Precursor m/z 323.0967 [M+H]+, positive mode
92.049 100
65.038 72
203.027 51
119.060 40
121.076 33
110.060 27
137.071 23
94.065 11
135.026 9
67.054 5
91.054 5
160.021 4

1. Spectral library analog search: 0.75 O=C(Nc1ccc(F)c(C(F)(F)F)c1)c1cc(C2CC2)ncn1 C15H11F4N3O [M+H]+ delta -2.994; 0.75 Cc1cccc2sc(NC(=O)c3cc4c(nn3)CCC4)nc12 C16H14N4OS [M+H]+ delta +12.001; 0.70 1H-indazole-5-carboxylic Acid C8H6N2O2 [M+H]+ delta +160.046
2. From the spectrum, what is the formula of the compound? C17H14N4OS
3. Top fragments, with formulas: 203.027 C10H7N2OS+, 160.021 C9H6NS+, 121.076 C7H9N2+, 119.060 C7H7N2+
4. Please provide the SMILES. O=C(Nc1nc(-c2ccccc2)cs1)c1cc(C2CC2)ncn1
5. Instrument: Orbitrap ID-X
6. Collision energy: 60% (normalized)
